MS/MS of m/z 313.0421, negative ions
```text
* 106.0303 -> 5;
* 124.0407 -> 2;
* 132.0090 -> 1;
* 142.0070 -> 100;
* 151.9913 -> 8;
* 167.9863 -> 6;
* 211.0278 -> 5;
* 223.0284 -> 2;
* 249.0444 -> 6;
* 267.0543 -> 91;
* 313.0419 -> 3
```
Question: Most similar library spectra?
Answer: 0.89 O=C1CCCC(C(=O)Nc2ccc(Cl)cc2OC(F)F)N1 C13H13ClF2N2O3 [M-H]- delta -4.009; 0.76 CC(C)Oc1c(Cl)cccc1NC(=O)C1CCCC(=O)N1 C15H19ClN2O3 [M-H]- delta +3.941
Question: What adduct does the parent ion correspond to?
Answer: [M-H]-
Question: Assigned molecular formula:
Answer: C13H15ClN2O3S
Question: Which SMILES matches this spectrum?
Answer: CCC(=O)N1CSCC1C(=O)Nc1cc(Cl)ccc1O
Question: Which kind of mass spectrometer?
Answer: Bruker timsTOF Pro 2
Question: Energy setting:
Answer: 20/40/60 eV combined
Question: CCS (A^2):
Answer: 169.2
